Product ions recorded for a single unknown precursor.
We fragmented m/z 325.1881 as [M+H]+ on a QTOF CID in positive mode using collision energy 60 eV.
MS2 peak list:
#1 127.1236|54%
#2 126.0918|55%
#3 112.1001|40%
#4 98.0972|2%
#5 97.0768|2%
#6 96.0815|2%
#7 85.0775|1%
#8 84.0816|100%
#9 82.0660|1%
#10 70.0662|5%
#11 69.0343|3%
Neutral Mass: 324.1798
Precursor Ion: C15H25N4O4+
Fragments: 127.1236 C7H15N2+; 126.0918 C7H12NO+; 112.1001 C6H12N2+; 84.0816 C5H10N+; 70.0662 C4H8N+
Formula: C15H24N4O4
Rdbe: 6
Groups: lactam, methoxy, tertiary amine, piperazine
Smiles: COC1(c2nnc(CN3CCN(C)C(=O)C3(C)C)o2)CCOC1
Name: 4-{[5-(3-methoxyoxolan-3-yl)-1,3,4-oxadiazol-2-yl]methyl}-1,3,3-trimethylpiperazin-2-one
